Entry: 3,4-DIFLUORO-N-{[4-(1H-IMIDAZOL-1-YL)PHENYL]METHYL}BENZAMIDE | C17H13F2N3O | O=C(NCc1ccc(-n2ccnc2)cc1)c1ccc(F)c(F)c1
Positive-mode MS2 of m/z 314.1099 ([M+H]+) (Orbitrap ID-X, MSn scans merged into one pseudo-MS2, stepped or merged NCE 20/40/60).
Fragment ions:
**faint, below 5%** 95.0490 131.0729 141.0146 [C7H3F2O+] 116.0493 [C8H6N+]
**moderate, 5-30%** 158.0837 [C10H10N2+] 157.0759 [C10H9N2+] 130.0651 89.0384 [C7H5+] 103.0541 90.0463
**intense, above 30% of base peak** 314.1097 [C17H14F2N3O+]
